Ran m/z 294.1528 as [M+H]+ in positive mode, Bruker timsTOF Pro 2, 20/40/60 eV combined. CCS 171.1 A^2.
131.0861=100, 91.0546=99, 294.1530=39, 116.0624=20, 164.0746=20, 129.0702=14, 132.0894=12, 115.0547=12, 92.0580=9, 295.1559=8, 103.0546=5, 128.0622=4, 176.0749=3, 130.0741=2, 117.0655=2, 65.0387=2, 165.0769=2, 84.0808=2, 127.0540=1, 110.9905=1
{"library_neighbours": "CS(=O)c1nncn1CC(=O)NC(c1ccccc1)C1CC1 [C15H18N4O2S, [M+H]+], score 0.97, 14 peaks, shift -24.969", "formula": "C16H23NO2S", "smiles": "CC1(CS(C)(=O)=O)CN(CC2CC2c2ccccc2)C1"}
